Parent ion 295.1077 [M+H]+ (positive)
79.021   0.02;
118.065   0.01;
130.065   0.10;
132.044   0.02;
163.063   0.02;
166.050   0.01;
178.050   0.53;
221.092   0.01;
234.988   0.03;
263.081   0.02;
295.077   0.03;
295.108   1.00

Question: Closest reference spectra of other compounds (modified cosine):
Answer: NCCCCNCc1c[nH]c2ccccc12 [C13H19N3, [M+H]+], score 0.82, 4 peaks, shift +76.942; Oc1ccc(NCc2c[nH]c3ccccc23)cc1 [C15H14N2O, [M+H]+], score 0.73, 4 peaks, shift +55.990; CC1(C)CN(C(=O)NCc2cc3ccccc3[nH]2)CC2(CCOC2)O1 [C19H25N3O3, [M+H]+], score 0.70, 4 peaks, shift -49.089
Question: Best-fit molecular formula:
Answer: C17H14N2O3
Question: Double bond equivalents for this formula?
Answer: 12
Question: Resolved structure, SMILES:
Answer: c1c(OC)c(O)cc2c1C(=O)N1c3ccccc3CC1C=N2
Question: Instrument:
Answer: Orbitrap ID-X
Question: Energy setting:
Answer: NCE 20%
